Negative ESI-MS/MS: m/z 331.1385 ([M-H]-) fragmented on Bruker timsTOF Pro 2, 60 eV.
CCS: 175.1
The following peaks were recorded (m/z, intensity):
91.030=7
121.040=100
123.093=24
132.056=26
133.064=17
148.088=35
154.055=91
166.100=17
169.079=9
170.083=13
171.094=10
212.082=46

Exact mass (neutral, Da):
332.1460
Ion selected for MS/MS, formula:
C14H18F3N4O2-
Identify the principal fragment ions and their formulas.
148.088 C8H10N3-, 132.056 C7H6N3-, 121.040 C6H5N2O-
Give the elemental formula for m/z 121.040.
C6H5N2O-
Lost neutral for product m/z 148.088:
C6H8F3NO2
Formula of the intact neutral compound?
C14H19F3N4O2
How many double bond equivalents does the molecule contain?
6
Groups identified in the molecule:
amide; pyrrolidine; pyrazole; trifluoromethyl
What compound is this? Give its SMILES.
CC(C)(C)c1cc(C(=O)N2CC(C(N)=O)C(C(F)(F)F)C2)[nH]n1
